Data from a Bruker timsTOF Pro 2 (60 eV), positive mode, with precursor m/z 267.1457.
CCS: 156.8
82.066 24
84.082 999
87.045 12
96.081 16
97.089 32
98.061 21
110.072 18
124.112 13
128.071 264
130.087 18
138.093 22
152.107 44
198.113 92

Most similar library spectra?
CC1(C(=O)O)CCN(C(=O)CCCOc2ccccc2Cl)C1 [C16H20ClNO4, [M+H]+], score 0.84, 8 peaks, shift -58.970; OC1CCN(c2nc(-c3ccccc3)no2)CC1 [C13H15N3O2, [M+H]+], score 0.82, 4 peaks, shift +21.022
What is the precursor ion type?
[M+H]+
What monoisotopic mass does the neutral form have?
266.1379
Write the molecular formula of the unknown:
C12H18N4O3
What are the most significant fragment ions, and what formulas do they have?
198.113 C10H16NO3+; 128.071 C6H10NO2+; 84.082 C5H10N+
Identify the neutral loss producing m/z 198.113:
C2H3N3
Marker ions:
84.082 = tetrahydropyridinium (piperidine type)
What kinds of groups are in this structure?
carboxylic acid; amide; piperidine
Connectivity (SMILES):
O=C(O)C1CCCCN1C(=O)CCCn1cncn1
